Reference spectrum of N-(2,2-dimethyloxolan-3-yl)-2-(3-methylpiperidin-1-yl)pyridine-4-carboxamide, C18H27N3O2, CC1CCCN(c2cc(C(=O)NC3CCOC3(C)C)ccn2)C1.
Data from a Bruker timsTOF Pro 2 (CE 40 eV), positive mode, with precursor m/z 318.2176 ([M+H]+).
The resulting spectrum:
intense: 220.1447,300.2067,318.2177
moderate: 150.0669,176.1312,191.1540,205.1706,248.1393,260.2124,272.2121,288.2064,316.2030
Collision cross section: 187.5
